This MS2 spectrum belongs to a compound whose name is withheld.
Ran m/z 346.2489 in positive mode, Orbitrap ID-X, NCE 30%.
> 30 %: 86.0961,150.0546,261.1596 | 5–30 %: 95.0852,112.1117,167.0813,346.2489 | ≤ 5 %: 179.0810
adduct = [M+H]+
formula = C20H31N3O2
smiles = COc1ccc(CC(=O)NCC2(N3CCCCC3)CCCCC2)nc1
